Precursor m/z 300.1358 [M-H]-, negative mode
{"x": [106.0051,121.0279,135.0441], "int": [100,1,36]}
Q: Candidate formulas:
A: C16H19N3O3 (+1.4 ppm), C14H21F2N3S (+2.2 ppm), C14H18F3N3O (+9.6 ppm); 31 CHNOPSFCl formulas within 10 ppm
Q: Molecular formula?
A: C16H19N3O3
Q: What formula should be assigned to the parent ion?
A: C16H18N3O3-
Q: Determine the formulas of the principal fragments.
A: 135.0441 C8H7O2-, 106.0051 C4N3O-
Q: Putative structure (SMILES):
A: CCc1nc(C#N)c(NCCc2ccc(OC)c(OC)c2)o1
Q: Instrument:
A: Bruker timsTOF Pro 2
Q: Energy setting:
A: 40 eV
Q: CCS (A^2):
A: 176.1
